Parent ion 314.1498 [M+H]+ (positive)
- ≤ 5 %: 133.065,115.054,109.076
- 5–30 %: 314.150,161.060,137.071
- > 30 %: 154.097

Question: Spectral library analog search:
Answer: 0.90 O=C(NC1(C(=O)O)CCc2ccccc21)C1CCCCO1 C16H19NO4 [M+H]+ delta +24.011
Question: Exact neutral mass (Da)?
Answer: 313.1426
Question: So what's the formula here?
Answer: C17H19N3O3
Question: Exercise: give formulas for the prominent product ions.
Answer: 161.060 C10H9O2+, 154.097 C7H12N3O+, 137.071 C7H9N2O+, 133.065 C9H9O+
Question: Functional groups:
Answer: carboxylic acid; amide; benzene ring; pyrazole
Question: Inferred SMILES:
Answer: C(C)n1ccc(CC(=O)NC2CC(C(=O)O)c3ccccc32)n1
Question: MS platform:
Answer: Orbitrap ID-X
Question: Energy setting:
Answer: 15% (normalized)
